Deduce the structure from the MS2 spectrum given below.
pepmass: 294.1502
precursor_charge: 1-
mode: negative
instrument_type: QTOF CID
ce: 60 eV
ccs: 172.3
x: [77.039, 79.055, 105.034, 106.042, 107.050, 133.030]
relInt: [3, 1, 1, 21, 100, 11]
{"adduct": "[M-H]-", "precursor_ion": "C19H20NO2-", "fragments": "133.030 C8H5O2-; 107.050 C7H7O-; 106.042 C7H6O-; 77.039 C6H5-", "formula": "C19H21NO2", "rdbe": "10", "groups": "amide; phenol; benzene ring", "smiles": "Cc1ccccc1C1(CNC(=O)Cc2ccccc2O)CC1", "name": "2-(2-hydroxyphenyl)-N-{[1-(2-methylphenyl)cyclopropyl]methyl}acetamide"}
